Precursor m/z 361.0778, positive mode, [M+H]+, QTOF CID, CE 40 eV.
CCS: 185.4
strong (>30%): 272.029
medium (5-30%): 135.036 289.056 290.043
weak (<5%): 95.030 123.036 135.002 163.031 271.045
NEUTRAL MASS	360.0692
PRECURSOR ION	C16H14FN4O3S+
FRAGMENTS	289.056 C13H10FN4OS+; 272.029 C13H7FN3OS+
FORMULA	C16H13FN4O3S
GROUPS	carboxylic acid; amide; benzene ring; thiophene; aryl fluoride
SMILES	C(CNC(=O)c1nc(-c2cccs2)n(-c2ccc(F)cc2)n1)C(=O)O
